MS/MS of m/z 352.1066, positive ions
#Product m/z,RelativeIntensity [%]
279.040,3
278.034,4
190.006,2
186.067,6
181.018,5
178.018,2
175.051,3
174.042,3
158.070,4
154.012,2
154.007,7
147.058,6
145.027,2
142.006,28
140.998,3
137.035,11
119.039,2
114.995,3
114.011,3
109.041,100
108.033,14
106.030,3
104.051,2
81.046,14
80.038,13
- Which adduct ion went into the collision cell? [M+H]+
- Candidate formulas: C9H24Cl2N5O3P (-0.2 ppm), C16H18ClN3O4 (+2.1 ppm), C9H20F2N3O7P (-3.9 ppm), C9H12F3N9O3 (-6.3 ppm), C12H20ClFN5O2P (-9.7 ppm); 95 CHNOPSFCl formulas within 10 ppm
- Which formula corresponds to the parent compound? C16H18ClN3O4
- Structure, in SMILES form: CC(C)COc1ccc(NC(=O)c2cc(C(=O)O)nn2C)cc1Cl
- Instrument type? Bruker timsTOF Pro 2
- CE: 60 eV
- CCS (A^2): 186.7
